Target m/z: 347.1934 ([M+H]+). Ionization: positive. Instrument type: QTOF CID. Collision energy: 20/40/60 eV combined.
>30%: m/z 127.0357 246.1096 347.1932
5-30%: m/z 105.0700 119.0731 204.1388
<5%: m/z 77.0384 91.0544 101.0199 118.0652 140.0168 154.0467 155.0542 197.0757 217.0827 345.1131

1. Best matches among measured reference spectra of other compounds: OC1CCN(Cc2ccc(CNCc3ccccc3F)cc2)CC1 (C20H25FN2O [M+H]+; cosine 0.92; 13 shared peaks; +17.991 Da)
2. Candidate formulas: C22H28ClF (-0.7 ppm), C20H24F2N2O (+1.3 ppm), C10H25F3N8S (-4.0 ppm), C9H27ClN8O4 (+5.0 ppm), C14H27ClN6O2 (-6.6 ppm); 40 CHNOPSFCl formulas within 10 ppm
3. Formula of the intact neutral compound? C20H24F2N2O
4. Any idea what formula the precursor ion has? C20H25F2N2O+
5. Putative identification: 1-{[4-({[(2,5-difluorophenyl)methyl]amino}methyl)phenyl]methyl}piperidin-4-ol
6. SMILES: c1(CNCc2ccc(CN3CCC(O)CC3)cc2)cc(F)ccc1F
